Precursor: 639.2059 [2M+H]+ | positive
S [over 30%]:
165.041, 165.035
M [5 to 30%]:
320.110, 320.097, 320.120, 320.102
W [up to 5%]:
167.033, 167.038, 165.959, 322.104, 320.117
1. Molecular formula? C15H17N3O3S
2. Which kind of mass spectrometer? Bruker timsTOF Pro 2
3. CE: 40 eV
4. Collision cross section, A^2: 238.8
